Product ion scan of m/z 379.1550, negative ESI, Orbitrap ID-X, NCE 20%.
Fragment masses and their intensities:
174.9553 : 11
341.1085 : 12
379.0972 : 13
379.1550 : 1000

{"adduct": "[M-H]-", "neutral_mass": "380.1624", "candidate_formulas": "C23H24O5 (-0.3 ppm), C19H20F4N4 (-0.4 ppm), C16H30ClN2O4P (-2.4 ppm), C24H20N4O (-3.8 ppm), C14H29ClF3N2O2P (+4.1 ppm); 48 CHNOPSFCl formulas within 5 ppm", "formula": "C23H24O5"}
